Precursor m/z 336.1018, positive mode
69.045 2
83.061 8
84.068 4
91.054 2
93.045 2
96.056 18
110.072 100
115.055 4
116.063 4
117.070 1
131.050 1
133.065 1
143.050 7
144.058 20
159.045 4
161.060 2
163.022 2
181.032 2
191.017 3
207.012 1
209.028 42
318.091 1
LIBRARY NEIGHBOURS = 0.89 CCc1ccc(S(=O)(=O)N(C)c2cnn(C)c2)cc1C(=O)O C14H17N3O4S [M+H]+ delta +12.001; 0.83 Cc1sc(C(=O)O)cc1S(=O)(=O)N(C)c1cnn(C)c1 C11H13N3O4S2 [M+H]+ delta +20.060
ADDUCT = [M+H]+
FORMULA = C15H17N3O4S
PRECURSOR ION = C15H18N3O4S+
GROUPS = carboxylic acid, sulfonamide, benzene ring, pyrazole
SMILES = C(=O)(O)c1cc2c(c(S(=O)(=O)N(C)c3cnn(C)c3)c1)CCC2
INSTRUMENT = Bruker timsTOF Pro 2
COLLISION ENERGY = 40 eV
CCS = 174.5
